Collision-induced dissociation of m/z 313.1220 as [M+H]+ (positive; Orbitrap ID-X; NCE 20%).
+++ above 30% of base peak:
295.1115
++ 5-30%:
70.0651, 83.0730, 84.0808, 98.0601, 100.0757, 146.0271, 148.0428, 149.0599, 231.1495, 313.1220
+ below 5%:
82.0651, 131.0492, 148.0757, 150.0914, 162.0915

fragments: 295.1115 C14H19N2O3S+, 149.0599 C9H9O2+, 148.0428 C5H10NO2S+, 146.0271 C5H8NO2S+, 84.0808 C5H10N+, 83.0730 C5H9N+, 82.0651 C5H8N+, 70.0651 C4H8N+
diagnostic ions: 84.0808 = tetrahydropyridinium (piperidine type)
formula: C14H20N2O4S
rdbe: 6
smiles: C1CCCCN1S(=O)(=O)NCCc1cccc(C(=O)O)c1
